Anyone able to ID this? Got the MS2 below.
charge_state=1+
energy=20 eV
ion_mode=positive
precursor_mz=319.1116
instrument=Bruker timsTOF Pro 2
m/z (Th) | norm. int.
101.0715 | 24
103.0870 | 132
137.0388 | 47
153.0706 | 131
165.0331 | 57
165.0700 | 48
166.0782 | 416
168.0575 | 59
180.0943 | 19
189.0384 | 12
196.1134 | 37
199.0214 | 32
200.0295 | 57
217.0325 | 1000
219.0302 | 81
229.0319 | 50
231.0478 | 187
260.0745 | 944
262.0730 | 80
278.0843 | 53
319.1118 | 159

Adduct [M+H]+ -> M = 319.1116 - 1.0073 = 318.1043 Da
There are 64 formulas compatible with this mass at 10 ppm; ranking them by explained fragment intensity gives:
C16H18N2O3S +1.6 ppm, 95%
C10H19N6O2PS +4.8 ppm, 95%
C14H12F2N6O +0.8 ppm, 93%
C8H22N4O5S2 +3.7 ppm, 93%
Tied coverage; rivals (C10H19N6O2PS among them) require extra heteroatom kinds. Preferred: C16H18N2O3S, +1.6 ppm, RDBE 9.
Diagnostic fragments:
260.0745 C14H14NO2S+, loss of C2H5NO
231.0478 C13H11O2S+, loss of C3H8N2O
217.0325 C12H9O2S+, loss of C4H10N2O
200.0295 C12H8OS+, loss of C4H11N2O2
165.0331 C4H9N2O3S+, loss of C12H10
153.0706 C12H9+, loss of C4H10N2O3S
103.0870 C4H11N2O+, loss of C12H8O2S
Q: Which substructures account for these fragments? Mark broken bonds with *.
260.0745 *CN(C)S(=O)(=O)c1ccccc1-c1ccccc1
217.0325 *S(=O)(=O)c1ccccc1-c1ccccc1
165.0331 *S(=O)(=O)N(C)CC(=O)NC
153.0706 *c1ccccc1-c1ccccc1
Structure: CNC(=O)CN(C)S(=O)(=O)c1ccccc1-c1ccccc1 (C16H18N2O3S).
